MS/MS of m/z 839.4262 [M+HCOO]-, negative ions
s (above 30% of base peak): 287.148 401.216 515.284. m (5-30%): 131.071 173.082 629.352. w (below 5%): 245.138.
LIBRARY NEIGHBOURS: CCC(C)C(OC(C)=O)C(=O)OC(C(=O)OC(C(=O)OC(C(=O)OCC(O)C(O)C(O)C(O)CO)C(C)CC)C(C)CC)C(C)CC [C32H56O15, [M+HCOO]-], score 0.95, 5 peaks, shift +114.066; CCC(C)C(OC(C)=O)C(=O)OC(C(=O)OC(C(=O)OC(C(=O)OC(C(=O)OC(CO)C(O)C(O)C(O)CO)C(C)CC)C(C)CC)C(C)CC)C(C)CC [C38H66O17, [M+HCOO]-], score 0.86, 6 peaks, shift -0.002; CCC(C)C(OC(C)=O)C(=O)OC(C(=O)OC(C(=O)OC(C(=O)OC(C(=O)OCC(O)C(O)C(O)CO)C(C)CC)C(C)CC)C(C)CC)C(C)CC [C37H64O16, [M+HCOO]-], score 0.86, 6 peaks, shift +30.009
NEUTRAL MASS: 794.4300
FORMULA: C38H66O17
GROUPS: ester, alcohol
SMILES: C(O)C(O)C(O)C(O)C(O)COC(=O)C(OC(=O)C(OC(=O)C(OC(=O)C(OC(=O)C(OC(C)=O)C(C)CC)C(C)CC)C(C)CC)C(C)CC)C(C)CC
INSTRUMENT: Orbitrap ID-X
COLLISION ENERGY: NCE 20
